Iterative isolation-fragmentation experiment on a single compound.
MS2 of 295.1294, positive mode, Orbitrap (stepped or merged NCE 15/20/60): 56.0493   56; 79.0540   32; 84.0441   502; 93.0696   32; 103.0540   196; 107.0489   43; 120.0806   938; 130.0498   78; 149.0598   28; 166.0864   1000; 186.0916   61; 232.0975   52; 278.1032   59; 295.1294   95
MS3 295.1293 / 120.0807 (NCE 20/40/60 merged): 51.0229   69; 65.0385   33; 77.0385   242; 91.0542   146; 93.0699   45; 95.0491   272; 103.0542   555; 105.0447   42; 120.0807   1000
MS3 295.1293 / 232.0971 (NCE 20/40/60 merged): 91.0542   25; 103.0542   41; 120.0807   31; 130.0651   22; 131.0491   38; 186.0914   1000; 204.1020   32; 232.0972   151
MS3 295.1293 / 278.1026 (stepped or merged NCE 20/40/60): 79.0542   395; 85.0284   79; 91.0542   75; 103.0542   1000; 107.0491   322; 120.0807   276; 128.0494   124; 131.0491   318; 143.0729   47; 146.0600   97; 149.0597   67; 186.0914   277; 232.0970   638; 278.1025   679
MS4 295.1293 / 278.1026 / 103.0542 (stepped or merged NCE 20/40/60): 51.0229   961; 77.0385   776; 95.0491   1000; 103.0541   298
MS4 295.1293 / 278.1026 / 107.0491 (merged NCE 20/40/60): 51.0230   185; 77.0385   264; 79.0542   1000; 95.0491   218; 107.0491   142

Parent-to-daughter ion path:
C14H19N2O5+, minus C6H9NO5 gives C8H10N+
C14H19N2O5+, minus CH5NO2 gives C13H14NO3+
C14H19N2O5+, minus H3N gives C14H16NO5+, minus C6H9NO5 gives C8H7+
Q: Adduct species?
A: [M+H]+
Q: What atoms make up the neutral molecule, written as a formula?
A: C14H18N2O5
Q: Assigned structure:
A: NC(CCC(=O)NC(Cc1ccccc1)C(=O)O)C(=O)O
Q: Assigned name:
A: H-gamma-glu-phe-oh
Q: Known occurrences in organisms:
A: Allium sativum, Allium cepa
